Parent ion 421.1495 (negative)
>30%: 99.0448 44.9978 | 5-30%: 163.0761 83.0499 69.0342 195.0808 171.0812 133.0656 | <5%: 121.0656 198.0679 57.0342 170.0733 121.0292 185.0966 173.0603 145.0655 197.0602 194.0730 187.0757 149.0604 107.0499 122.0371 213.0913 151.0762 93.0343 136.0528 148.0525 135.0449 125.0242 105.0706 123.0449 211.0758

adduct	[M+HCOO]-
neutral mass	376.1522
formula	C20H24O7
fragments	195.0808 C14H11O-; 171.0812 C12H11O-; 99.0448 C5H7O2-; 83.0499 C5H7O-; 69.0342 C4H5O-; 44.9978 CHO2-
smiles	C=C1C(=O)CC2OC2(C)CC2OC(=O)C(=C)C2C(O)C1OC(=O)C(C)=CC
instrument	Orbitrap ID-X
collision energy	NCE 60
